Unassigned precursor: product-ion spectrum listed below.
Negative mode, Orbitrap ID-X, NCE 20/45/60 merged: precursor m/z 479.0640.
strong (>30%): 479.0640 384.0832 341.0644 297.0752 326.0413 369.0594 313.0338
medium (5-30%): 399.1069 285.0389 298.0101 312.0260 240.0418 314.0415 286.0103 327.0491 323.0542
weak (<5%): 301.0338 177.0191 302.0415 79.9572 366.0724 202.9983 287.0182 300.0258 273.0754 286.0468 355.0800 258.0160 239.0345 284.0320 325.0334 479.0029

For [M-H]- the neutral molecule weighs 479.0640 + 1.0073 = 480.0713.
256 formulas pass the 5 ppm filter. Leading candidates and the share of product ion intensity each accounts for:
C22H21FO7S2 0.0 ppm, 100%
C18H12N10O5S 0.0 ppm, 100%
C19H26Cl2N2O4S2 +0.4 ppm, 100%
C21H20O11S -2.8 ppm, 100%
Tie-break: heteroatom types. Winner C21H20O11S (-2.8 ppm, RDBE 12); runner-up C22H21FO7S2 needs more element kinds.
Fragment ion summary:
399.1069 C21H19O8-, loss of sulfur trioxide (O3S)
384.0832 C20H16O8-, loss of CH3O3S
369.0594 C19H13O8-, loss of C2H6O3S
366.0724 C20H14O7-, loss of CH5O4S
341.0644 C18H13O7-, loss of C3H6O4S
323.0542 C18H11O6-, loss of C3H8O5S
240.0418 C14H8O4-, loss of C7H11O7S
79.9572 O3S-, loss of C21H19O8; SO3 radical anion
For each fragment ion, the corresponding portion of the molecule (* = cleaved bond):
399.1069 *Oc1ccc2oc3c(OC)c4c(c(O)c3c(=O)c2c1OC)C1CCCC(C)(O4)O1
79.9572 *S(=O)(=O)O
To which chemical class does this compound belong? 1-benzopyrans
So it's COc1c2c(c(O)c3c(=O)c4c(OC)c(OS(=O)(=O)O)ccc4oc13)C1CCCC(C)(O2)O1, which fits C21H20O11S.
Stereo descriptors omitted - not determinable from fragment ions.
